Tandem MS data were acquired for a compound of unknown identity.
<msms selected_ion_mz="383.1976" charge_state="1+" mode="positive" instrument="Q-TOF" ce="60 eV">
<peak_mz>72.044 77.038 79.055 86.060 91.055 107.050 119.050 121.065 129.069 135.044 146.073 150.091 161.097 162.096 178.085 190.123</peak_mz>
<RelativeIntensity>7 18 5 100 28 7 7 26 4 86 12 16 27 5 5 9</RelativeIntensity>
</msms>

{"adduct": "[M+H]+", "formula": "C22H26N2O4", "smiles": "COc1ccccc1C1CCN(C(=O)c2ccccc2OCC(=O)N(C)C)C1", "name": "2-{2-[3-(2-methoxyphenyl)pyrrolidine-1-carbonyl]phenoxy}-N,N-dimethylacetamide"}
